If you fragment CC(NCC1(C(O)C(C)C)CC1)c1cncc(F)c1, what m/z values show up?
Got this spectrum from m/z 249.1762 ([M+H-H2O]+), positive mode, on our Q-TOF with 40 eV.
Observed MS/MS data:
mz,intensity,formula
124.0557,100,C7H7FN+
96.0258,36,C5H3FN+
76.0188,32,C5H2N+
